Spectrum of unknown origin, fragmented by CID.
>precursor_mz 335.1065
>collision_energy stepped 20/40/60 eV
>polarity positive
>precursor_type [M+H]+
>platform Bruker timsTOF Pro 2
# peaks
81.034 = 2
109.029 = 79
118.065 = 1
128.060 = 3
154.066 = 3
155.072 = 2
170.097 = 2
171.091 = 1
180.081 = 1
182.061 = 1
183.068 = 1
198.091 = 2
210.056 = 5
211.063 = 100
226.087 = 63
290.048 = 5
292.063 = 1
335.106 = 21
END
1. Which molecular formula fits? C16H18N2O4S
2. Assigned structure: CCNS(=O)(=O)c1ccc2c(c1)N(C(=O)c1occc1C)CC2
